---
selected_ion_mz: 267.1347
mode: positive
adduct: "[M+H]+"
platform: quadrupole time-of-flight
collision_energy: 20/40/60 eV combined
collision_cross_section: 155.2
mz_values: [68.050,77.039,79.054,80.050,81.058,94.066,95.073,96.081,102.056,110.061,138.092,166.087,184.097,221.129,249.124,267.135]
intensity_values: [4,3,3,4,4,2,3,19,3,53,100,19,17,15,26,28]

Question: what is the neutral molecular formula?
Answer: C13H18N2O4
Question: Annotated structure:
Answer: O=C(NC1(C(=O)O)CC1)C(C)Cc1c(C)noc1C
Question: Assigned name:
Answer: 1-[3-(3,5-dimethyl-1,2-oxazol-4-yl)-2-methylpropanamido]cyclopropane-1-carboxylic acid
